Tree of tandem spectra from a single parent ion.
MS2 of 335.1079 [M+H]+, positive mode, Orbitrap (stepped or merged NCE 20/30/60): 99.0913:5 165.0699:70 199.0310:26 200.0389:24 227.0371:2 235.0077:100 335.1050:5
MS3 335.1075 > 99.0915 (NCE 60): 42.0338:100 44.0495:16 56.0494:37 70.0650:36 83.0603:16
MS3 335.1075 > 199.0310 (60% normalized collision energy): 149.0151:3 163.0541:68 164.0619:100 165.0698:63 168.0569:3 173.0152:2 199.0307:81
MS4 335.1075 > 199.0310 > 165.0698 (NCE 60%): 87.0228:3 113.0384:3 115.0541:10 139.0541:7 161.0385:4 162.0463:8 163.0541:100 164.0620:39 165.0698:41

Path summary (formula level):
C18H21Cl2N2+ -(C13H10Cl2)-> C5H11N2+
C18H21Cl2N2+ -(C5H13ClN2)-> C13H8Cl+
FORMULA: C18H20Cl2N2
SMILES: c1cc(Cl)cc(C(c2ccccc2Cl)N2CCN(C)CC2)c1
